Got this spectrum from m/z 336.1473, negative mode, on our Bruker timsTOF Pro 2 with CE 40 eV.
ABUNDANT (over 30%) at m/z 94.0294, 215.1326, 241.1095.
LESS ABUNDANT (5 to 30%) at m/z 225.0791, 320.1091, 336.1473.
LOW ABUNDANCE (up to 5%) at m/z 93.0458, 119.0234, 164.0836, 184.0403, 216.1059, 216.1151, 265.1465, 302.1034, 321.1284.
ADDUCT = [M-H]-
NEUTRAL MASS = 337.1539
FORMULA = C18H19N5O2
FRAGMENTS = 241.1095 C13H13N4O-, 225.0791 C12H9N4O-, 94.0294 C5H4NO-
GROUPS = amide; pyridine; pyrazole
SMILES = n1(-c2ccccn2)nc(C(C)(C)C)cc1NC(=O)c1ccc(O)nc1
